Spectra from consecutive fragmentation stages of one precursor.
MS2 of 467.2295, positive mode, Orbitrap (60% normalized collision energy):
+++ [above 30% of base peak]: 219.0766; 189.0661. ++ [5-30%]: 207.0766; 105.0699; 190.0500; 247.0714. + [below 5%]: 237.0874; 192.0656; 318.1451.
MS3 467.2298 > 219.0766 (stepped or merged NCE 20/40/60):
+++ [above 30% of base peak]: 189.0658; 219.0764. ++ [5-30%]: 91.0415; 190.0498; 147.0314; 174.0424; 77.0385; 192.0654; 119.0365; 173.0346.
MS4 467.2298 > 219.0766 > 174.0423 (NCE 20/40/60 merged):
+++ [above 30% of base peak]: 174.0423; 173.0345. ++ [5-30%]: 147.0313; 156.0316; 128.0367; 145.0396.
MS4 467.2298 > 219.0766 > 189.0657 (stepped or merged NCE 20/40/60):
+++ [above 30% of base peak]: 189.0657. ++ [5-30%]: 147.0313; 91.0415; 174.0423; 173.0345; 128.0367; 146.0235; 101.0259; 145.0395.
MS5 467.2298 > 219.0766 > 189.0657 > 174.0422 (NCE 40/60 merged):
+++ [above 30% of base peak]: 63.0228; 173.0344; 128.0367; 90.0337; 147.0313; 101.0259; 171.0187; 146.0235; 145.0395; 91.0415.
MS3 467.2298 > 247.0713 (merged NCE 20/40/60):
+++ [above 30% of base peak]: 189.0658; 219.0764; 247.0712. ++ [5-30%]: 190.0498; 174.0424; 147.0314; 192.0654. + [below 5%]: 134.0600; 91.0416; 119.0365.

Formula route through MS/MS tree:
C25H31N4O5+ -(C14H20N2O2)-> C11H11N2O3+ -(C2H5O)-> C9H6N2O2+
C25H31N4O5+ -(C14H20N2O2)-> C11H11N2O3+ -(CH2O)-> C10H9N2O2+ -(CH3)-> C9H6N2O2+
C25H31N4O5+ -(C13H20N2O)-> C12H11N2O4+
adduct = [M+H]+
formula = C25H30N4O5
smiles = COc1cc2ncn(CC(=O)NC(C(=O)NCCc3ccccc3)C(C)C)c(=O)c2cc1OC
